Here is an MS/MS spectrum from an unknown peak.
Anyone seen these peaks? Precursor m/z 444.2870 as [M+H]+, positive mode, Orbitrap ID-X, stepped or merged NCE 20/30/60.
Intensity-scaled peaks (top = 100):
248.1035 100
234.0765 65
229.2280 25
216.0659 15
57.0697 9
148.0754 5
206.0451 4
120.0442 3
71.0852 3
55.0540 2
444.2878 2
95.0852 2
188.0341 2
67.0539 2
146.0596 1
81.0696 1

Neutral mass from [M+H]+: 444.2870 - 1.0073 = 443.2797 Da.
The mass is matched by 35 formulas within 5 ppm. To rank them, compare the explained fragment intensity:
C25H37N3O4 +3.0 ppm, 100%
C23H39F2N3OS +3.5 ppm, 100%
C18H37N9O2S +1.4 ppm, 99%
C20H38ClN7O2 +4.9 ppm, 99%
C16H39FN7O4P +2.7 ppm, 63%
Coverage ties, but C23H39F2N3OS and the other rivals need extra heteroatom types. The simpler C25H37N3O4 is right (+3.0 ppm; RDBE 9).
Proposed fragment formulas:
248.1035 C12H14N3O3+, loss of C13H24O
229.2280 C13H29N2O+, loss of C12H9NO3
216.0659 C12H10NO3+, loss of C13H28N2O
148.0754 C9H10NO+, loss of C16H28N2O3
71.0852 C5H11+, loss of C20H27N3O4
57.0697 C4H9+, loss of C21H29N3O4; butyl cation
Q: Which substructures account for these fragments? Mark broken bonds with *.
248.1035 *NNC(=O)c1c(O)c2ccccc2n(CC)c1=O
229.2280 *NNC(=O)CCCCCCCCCCCC
216.0659 *C(=O)c1c(O)c2ccccc2n(CC)c1=O
71.0852 *CCCCC
Candidate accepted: C(CCCCCCCCCC)CC(=O)NNC(=O)c1c(O)c2ccccc2n(CC)c1=O, C25H37N3O4.
Structural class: Quinoline carboxamides
